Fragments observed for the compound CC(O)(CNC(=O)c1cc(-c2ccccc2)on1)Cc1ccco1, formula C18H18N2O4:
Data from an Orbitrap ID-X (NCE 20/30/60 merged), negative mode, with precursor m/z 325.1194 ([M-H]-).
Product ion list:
 mass/charge    Intensity   Annotation
     41.0027            6        C2HO-
     41.9980            8         CNO-
     65.9979           16        C3NO-
     98.0240           10     C4H4NO2-
    102.0342           17       C7H4N-
    144.0446          100      C9H6NO-
    180.0657           11    C9H10NO3-
    243.0761            5  C13H11N2O3-
